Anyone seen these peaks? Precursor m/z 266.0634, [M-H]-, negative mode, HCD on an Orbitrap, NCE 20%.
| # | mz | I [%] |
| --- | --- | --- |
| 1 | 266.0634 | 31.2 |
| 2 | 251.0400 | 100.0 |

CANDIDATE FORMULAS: C13H11F2NO3 (-0.1 ppm), C11H13F4NS (+0.7 ppm), C8H9N7O4 (-3.5 ppm); 16 CHNOPSFCl formulas within 5 ppm
FORMULA: C13H11F2NO3
PRECURSOR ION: C13H10F2NO3-
NEUTRAL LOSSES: CH3 (a methyl radical) to 251.0400
GROUPS: ester, methoxy, benzene ring, aryl fluoride
SMILES: COC(=O)c1c[nH]c(-c2ccc(F)cc2F)c1OC
NAME: Methyl 5-(2,4-difluorophenyl)-4-methoxy-1H-pyrrole-3-carboxylate
